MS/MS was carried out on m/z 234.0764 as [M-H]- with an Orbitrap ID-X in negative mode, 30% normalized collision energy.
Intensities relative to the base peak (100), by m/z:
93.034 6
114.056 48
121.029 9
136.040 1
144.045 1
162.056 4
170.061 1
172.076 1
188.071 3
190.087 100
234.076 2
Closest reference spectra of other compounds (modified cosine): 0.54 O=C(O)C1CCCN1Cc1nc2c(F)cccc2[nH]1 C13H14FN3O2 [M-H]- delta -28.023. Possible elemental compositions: C7H14ClN5O2 (+0.3 ppm), C6H14N5O3P (+1.1 ppm), C7H13F4NO3 (+2.2 ppm), C12H13NO4 (-3.3 ppm); 6 CHNOPSFCl formulas within 5 ppm. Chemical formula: C12H13NO4. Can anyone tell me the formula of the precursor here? C12H12NO4-. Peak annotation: 190.087 C11H12NO2-, 162.056 C9H8NO2-, 121.029 C7H5O2-, 114.056 C5H8NO2-, 93.034 C6H5O-. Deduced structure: O=C(O)C1CCCN1C(=O)c1ccccc1O.
